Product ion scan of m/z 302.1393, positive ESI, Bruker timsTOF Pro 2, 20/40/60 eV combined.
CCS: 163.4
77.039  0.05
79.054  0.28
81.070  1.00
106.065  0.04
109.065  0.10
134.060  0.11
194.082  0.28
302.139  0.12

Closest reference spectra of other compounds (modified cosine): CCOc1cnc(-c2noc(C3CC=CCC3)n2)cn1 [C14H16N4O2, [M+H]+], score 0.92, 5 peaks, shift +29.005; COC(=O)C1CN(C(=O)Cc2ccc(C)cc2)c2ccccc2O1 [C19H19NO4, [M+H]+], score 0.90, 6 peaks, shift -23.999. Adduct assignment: [M+H]+. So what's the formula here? C17H19NO4. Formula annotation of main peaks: 194.082 C10H12NO3+, 134.060 C8H8NO+, 109.065 C7H9O+, 106.065 C7H8N+, 81.070 C6H9+, 79.054 C6H7+, 77.039 C6H5+. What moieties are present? ester; amide; methoxy; benzene ring. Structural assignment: COC(=O)C1CN(C(=O)C2CC=CCC2)c2ccccc2O1.
